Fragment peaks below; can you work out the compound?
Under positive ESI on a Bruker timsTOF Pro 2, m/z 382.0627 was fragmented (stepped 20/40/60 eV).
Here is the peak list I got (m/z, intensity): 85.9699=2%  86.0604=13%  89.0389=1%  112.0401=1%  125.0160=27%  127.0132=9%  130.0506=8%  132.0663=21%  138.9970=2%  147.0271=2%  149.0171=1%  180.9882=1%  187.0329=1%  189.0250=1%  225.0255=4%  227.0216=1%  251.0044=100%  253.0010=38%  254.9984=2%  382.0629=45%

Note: [M+H]+ assumed; M = 382.0627 - 1.0073 = 381.0554 Da.
Taking C16H16ClN3O4S from the 168 candidates at 10 ppm (+1.1 ppm error, RDBE 10).
Diagnostic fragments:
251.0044 C11H8ClN2OS+, loss of C5H9NO3
225.0255 C10H10ClN2S+, loss of C6H7NO4
132.0663 C5H10NO3+, loss of C11H7ClN2OS
130.0506 C5H8NO3+, loss of C11H9ClN2OS
125.0160 C7H6Cl+, loss of C9H11N3O4S; chlorobenzyl
86.0604 C4H8NO+, loss of C12H9ClN2O3S
Structural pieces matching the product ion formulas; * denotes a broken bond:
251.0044 *C(=O)Nc1ncc(Cc2ccccc2Cl)s1
225.0255 *Nc1ncc(Cc2ccccc2Cl)s1
132.0663 *N1CCOC(C(=O)O)C1
130.0506 *N1CCOC(C(=O)O)C1
So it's O=C(O)C1CN(C(=O)Nc2ncc(Cc3ccccc3Cl)s2)CCO1, which fits C16H16ClN3O4S.
Stereo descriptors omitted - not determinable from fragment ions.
